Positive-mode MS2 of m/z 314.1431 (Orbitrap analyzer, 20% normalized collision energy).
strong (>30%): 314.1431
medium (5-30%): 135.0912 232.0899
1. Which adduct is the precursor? [M+H]+
2. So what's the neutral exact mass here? 313.1361
3. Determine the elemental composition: C16H19N5S
4. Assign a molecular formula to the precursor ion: C16H20N5S+
5. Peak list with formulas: 232.0899 C12H14N3S+; 135.0912 C8H11N2+
6. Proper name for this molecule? 1-[(1-{6-ethylthieno[2,3-d]pyrimidin-4-yl}azetidin-3-yl)methyl]-4-methyl-1H-pyrazole
7. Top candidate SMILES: CCc1cc2c(N3CC(Cn4cc(C)cn4)C3)ncnc2s1
